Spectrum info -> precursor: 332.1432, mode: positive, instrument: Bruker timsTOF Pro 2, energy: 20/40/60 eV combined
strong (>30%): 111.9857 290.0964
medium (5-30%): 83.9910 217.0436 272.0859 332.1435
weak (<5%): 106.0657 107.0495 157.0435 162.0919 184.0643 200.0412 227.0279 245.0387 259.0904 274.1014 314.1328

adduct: [M+H]+
formula: C17H21N3O2S
smiles: C(C)(C)N(C(=O)c1cscn1)c1ccc(CC(=O)N(C)C)cc1
